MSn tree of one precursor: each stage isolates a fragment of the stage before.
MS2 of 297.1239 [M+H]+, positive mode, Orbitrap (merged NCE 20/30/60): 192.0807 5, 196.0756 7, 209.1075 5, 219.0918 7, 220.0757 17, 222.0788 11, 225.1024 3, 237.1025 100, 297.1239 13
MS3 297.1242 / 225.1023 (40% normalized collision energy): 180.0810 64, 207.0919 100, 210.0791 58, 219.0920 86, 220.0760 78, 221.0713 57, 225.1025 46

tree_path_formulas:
C17H17N2O3+, minus C3H4O2 gives C14H13N2O+
formula: C17H16N2O3
smiles: c1[nH]c(C=C2C(=O)Nc3ccccc32)c(CCC(=O)O)c1C
